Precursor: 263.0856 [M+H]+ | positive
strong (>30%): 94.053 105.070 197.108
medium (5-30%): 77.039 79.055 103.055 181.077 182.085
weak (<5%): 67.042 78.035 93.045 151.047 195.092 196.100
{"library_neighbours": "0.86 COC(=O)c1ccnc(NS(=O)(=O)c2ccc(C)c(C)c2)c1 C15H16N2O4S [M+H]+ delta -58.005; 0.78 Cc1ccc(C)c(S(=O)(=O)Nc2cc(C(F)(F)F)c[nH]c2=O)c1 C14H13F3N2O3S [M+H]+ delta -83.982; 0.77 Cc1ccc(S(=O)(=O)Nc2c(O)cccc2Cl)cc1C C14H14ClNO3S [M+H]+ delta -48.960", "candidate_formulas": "C8H17F3N2S2 (-0.8 ppm), C13H14N2O2S (+2.8 ppm), C11H16FO4P (+5.0 ppm), C7H17Cl2FN4O (+7.6 ppm), C15H15ClO2 (+8.6 ppm); 32 CHNOPSFCl formulas within 10 ppm", "formula": "C13H14N2O2S", "fragments": "105.070 C8H9+; 103.055 C8H7+; 94.053 C5H6N2+; 93.045 C5H5N2+; 77.039 C6H5+", "diagnostic_ions": "77.039 = phenyl", "groups": "sulfonamide; benzene ring; pyridine", "smiles": "Cc1ccc(S(=O)(=O)Nc2ccccn2)cc1C", "instrument": "Bruker timsTOF Pro 2", "collision_energy": "40 eV", "ccs": "159.7"}
